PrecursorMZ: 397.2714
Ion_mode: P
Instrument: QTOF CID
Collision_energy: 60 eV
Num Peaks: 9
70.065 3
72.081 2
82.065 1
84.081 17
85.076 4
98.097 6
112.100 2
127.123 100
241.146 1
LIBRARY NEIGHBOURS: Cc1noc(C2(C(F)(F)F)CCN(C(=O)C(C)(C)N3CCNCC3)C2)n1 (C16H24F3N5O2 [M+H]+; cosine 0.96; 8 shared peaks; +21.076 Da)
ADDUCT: [M+H]+
CANDIDATE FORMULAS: C22H32N6O (+0.9 ppm), C17H32F4N6 (+4.2 ppm), C14H33FN8O4 (+8.2 ppm); 37 CHNOPSFCl formulas within 10 ppm
FORMULA: C22H32N6O
PRECURSOR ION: C22H33N6O+
RDBE: 10
GROUPS: amide; secondary amine; tertiary amine; pyridine; piperazine; pyrazole
SMILES: C1(C)(C)Cc2c(cnn2-c2ccncc2)CN(C(=O)C(C)(C)N2CCNCC2)C1
